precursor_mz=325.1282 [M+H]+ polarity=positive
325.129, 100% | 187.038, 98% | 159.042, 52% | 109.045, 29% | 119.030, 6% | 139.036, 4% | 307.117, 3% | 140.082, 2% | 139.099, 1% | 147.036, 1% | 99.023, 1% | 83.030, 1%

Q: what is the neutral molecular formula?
C15H15F3N4O
Fragmentation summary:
187.038 C9H6F3O+, 159.042 C8H6F3+, 139.036 C8H5F2+, 119.030 C8H4F+
Top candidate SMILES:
Cc1ccc(C(=O)Nc2nnc(C3CC3)n2C)cc1C(F)(F)F
MS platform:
Bruker timsTOF Pro 2
Collision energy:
stepped 20/40/60 eV
CCS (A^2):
175.4
